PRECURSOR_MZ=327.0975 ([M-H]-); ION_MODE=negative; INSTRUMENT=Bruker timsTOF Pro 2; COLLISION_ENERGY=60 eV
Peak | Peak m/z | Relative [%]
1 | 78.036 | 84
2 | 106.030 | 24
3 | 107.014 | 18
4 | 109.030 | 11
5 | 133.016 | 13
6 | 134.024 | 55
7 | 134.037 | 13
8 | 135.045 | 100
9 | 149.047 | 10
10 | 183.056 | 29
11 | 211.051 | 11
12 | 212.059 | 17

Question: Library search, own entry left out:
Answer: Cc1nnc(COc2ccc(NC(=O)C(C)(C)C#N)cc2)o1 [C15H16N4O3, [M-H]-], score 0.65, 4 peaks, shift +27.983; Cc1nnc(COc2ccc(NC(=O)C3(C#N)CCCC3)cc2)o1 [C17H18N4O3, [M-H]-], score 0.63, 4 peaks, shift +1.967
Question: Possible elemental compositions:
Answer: C12H16F4N2O4 (+0.5 ppm), C11H21ClN2O7 (+3.2 ppm), C17H16N2O5 (-3.5 ppm), C21H16N2S (+4.1 ppm), C11H22FN2O4PS (+7.9 ppm); 70 CHNOPSFCl formulas within 10 ppm
Question: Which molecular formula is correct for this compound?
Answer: C17H16N2O5
Question: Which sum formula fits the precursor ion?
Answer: C17H15N2O5-
Question: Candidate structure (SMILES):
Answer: CC(NC(=O)c1ccc(C(=O)O)nc1)c1ccc2c(c1)OCCO2
Question: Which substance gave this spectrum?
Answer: 5-{[1-(2,3-dihydro-1,4-benzodioxin-6-yl)ethyl]carbamoyl}pyridine-2-carboxylic acid
